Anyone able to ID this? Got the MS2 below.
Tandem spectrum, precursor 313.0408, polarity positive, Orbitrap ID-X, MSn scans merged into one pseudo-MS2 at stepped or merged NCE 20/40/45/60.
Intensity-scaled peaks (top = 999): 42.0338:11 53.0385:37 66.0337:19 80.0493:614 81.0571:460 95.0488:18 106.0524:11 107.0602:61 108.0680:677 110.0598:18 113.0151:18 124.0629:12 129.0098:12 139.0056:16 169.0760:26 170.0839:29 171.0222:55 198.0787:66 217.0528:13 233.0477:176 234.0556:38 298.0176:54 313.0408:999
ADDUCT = [M+H]+
NEUTRAL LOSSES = CH3 (a methyl radical) to 298.0176
FORMULA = C13H13ClN2O3S
GROUPS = methoxy; sulfonamide; benzene ring; pyridine; aryl chloride
SMILES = COc1ccc(Cl)cc1S(=O)(=O)Nc1ccnc(C)c1
NAME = 5-chloro-2-methoxy-N-(2-methylpyridin-4-yl)benzene-1-sulfonamide
